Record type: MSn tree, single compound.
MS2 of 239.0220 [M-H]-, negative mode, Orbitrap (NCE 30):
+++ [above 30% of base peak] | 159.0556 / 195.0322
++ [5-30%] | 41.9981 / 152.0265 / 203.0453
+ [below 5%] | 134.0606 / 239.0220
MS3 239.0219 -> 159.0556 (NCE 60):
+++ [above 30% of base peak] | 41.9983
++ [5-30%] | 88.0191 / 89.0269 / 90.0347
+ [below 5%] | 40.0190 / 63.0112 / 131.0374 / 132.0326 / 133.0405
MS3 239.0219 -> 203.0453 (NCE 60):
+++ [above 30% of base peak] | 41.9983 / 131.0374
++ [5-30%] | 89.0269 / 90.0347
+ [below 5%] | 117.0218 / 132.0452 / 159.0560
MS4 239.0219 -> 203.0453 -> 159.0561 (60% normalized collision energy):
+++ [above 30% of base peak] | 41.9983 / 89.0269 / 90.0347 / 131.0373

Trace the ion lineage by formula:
C10H8ClN2O3- -(CHClO2)-> C9H7N2O-
C10H8ClN2O3- -(ClH)-> C10H7N2O3- -(CO2)-> C9H7N2O-
Question: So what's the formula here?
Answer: C10H9ClN2O3
Question: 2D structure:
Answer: O=C(O)c1ccc(Cl)c(N2CCNC2=O)c1
